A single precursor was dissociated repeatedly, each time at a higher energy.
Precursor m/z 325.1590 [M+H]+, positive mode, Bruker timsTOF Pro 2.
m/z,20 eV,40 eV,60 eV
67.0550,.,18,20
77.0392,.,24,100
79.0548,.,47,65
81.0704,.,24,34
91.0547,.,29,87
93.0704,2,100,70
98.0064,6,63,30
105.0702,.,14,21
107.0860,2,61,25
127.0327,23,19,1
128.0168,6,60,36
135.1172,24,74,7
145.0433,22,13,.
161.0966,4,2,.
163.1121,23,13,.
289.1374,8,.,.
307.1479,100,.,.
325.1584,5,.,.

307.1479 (C16H23N2O2S+) is most intense at low collision energy but is overtaken by 77.0392 (C6H5+) at high collision energy.
FRAGMENTS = 307.1479 C16H23N2O2S+, 163.1121 C11H15O+, 145.0433 C5H9N2OS+, 135.1172 C10H15+, 128.0168 C5H6NOS+, 127.0327 C5H7N2S+, 107.0860 C8H11+, 105.0702 C8H9+
FORMULA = C16H24N2O3S
SMILES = C(NC(=O)C1CC(O)(C2CCCCC2)C1)c1nc(CO)cs1
